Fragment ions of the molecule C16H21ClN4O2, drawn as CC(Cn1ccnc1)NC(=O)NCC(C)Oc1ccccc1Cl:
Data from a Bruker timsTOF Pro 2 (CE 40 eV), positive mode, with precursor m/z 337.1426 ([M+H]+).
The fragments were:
# m/z	intensità	assegnazione
84.0445	24	C4H6NO+
85.0397	17	C3H5N2O+
98.0963	3
100.0634	22	C4H8N2O+
114.0790	13	C5H10N2O+
127.0874	12	C6H11N2O+
141.1029	100	C7H13N2O+
269.1049	11	C13H18ClN2O2+
Ion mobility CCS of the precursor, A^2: 170.6
